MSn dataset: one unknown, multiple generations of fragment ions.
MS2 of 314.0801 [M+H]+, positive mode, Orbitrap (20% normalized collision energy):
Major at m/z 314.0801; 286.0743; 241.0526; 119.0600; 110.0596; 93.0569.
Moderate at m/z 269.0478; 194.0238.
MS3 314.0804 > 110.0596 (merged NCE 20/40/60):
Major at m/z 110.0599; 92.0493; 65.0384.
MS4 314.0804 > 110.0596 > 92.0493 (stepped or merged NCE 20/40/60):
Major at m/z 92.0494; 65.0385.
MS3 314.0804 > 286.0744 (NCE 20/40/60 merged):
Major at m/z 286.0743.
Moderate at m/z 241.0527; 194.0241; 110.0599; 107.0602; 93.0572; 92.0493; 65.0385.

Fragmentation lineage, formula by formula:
C15H13ClN5O+ -(N2)-> C15H13ClN3O+
What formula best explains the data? C15H12ClN5O
Which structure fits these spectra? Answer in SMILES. O=C(NCc1ccccn1)c1cn(-c2cccc(Cl)c2)nn1
